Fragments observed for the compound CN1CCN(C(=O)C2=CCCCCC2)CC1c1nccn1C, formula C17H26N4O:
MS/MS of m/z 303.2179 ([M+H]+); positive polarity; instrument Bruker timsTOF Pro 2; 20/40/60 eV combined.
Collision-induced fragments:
221.166:100[C13H21N2O+] 303.218:75[C17H27N4O+] 123.081:45[C8H11O+] 95.086:43[C7H11+] 83.061:32[C4H7N2+] 190.123:8[C12H16NO+] 93.071:5[C7H9+] 99.092:3[C5H11N2+] 178.123:3[C11H16NO+] 98.085:2[C5H10N2+] 67.055:2[C5H7+]
